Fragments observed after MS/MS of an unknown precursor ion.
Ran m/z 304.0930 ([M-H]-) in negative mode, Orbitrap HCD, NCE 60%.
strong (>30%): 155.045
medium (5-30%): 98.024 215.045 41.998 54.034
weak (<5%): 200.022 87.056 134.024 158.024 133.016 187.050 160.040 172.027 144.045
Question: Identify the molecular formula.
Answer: C14H15N3O5
Question: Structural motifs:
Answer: methoxy; carbamate; benzene ring; pyrimidine
Question: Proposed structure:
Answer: COC(=O)Nc1cccc(Oc2cc(=O)n(C)c(=O)n2C)c1
